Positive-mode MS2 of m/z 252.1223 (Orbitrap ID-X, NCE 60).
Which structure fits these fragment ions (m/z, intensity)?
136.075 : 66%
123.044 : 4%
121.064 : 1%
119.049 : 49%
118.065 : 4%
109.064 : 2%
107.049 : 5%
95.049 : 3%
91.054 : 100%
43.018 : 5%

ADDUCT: [M+H]+
FORMULA: C13H17NO4
SMILES: CCOC(=O)C(Cc1ccc(O)cc1)NC(C)=O
